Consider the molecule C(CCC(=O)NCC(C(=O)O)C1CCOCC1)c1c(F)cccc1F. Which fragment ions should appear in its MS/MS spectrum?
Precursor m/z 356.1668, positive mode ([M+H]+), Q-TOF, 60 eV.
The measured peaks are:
127.036/1000 "C7H5F2+"
97.065/32 "C6H9O+"
95.050/284 "C6H7O+"
93.070/25 "C7H9+"
91.055/40 "C7H7+"
83.050/82 "C5H7O+"
77.039/48
67.055/27 "C5H7+"
Collision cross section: 181.3
